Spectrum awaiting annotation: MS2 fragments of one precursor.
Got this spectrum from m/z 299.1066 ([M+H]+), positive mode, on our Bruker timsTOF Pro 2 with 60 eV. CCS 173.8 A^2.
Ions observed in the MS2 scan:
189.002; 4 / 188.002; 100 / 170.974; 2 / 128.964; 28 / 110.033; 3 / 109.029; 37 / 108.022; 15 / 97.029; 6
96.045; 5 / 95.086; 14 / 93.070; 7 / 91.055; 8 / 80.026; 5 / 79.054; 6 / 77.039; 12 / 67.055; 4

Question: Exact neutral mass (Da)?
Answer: 298.0987
Question: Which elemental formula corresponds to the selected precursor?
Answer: C13H19N2O4S+
Question: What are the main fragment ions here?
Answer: 188.002 C6H6NO4S+; 128.964 C4HO3S+; 109.029 C6H5O2+; 108.022 C6H4O2+; 95.086 C7H11+
Question: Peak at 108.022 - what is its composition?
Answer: C6H4O2+
Question: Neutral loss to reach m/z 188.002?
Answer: C7H13N
Question: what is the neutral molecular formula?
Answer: C13H18N2O4S
Question: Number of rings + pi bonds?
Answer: 6
Question: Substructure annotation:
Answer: amide, sulfonamide, furan
Question: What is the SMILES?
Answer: O=C(NCC1CC=CCC1)c1cc(S(N)(=O)=O)oc1C
